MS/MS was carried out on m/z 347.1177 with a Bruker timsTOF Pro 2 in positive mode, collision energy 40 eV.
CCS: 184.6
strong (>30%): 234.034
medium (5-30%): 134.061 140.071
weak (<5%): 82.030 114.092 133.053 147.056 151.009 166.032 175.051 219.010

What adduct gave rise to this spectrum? [M+H]+. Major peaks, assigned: 234.034 C10H8N3O2S+, 140.071 C7H10NO2+. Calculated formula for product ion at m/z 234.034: C10H8N3O2S+. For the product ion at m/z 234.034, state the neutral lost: C6H11NO. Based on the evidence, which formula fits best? C16H18N4O3S. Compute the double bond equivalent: 10. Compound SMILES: COc1ccc(-c2nnc(NC(=O)N3CC4CCC(C3)O4)s2)cc1.
